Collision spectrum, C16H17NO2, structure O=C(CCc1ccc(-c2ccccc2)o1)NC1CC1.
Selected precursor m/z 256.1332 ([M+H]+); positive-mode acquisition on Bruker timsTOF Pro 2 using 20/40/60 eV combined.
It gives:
77.038	61
79.054	48
91.055	7
105.034	26
107.049	40
108.082	7
127.053	9
128.063	14
150.092	100
157.066	26
171.078	5
228.140	6
256.134	31
Ion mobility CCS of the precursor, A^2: 157.5
